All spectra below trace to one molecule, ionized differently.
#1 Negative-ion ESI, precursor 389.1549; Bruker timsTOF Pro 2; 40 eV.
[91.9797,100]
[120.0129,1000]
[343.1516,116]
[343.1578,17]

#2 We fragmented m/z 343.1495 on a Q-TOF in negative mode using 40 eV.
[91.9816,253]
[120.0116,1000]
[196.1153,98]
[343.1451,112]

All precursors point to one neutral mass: 344.1567 from 389.1549 as [M+HCOO]-; 344.1568 from 343.1495 as [M-H]-.
1. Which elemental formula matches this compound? C16H25FN2O3S
2. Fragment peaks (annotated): from the [M+HCOO]- precursor, 343.1516 C16H24FN2O3S-, 120.0129 C3H6NO2S-, 91.9797 CH2NO2S-
3. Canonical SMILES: O=C(NCCN1CCCS1(=O)=O)C12CC3CC(CC(F)(C3)C1)C2
4. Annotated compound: N-[2-(1,1-dioxo-1lambda6,2-thiazolidin-2-yl)ethyl]-3-fluoroadamantane-1-carboxamide
